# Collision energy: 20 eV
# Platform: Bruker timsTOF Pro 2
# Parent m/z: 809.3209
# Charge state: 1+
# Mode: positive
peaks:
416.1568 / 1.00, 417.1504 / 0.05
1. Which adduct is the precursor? [2M+Na]+
2. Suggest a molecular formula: C20H22F3N3O2
3. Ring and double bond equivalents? 10
